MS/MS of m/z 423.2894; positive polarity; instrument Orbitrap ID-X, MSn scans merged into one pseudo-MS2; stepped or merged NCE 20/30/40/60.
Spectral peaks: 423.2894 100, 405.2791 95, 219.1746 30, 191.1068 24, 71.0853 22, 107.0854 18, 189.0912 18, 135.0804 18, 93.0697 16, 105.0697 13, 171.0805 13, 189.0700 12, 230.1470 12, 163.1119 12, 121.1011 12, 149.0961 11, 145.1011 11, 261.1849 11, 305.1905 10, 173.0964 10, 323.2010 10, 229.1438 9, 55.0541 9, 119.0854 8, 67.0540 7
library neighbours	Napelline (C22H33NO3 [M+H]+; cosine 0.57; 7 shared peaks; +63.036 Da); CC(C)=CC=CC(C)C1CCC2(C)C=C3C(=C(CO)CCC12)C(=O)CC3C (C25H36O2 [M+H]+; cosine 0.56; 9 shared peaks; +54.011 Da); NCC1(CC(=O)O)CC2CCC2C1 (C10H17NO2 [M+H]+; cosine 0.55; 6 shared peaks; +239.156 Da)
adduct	[M+H-2H2O]+
formula	C28H42O5
np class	Terpenoids > Steroids > Ergostane steroids
smiles	CC(C)C(C)C(O)C1CC23CC(=O)C4(O)C(=C2CCC3C1C)C=CC1(O)CC(O)CCC14C
name	3,5,9,23-Tetrahydroxy-18,22-cycloergosta-6,8(14)-dien-11-one
